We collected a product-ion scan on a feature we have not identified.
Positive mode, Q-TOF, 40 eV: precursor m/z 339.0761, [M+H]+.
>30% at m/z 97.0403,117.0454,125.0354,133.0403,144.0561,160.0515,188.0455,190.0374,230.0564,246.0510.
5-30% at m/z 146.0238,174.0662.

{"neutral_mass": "338.0685", "precursor_ion": "C13H15N4O5S+", "fragments": "230.0564 C11H8N3O3+; 188.0455 C9H6N3O2+; 97.0403 C4H5N2O+", "formula": "C13H14N4O5S", "rdbe": "9", "groups": "sulfonamide; benzene ring", "smiles": "Cc1nc(Cn2c(=O)oc3cc(S(=O)(=O)N(C)C)ccc32)no1"}
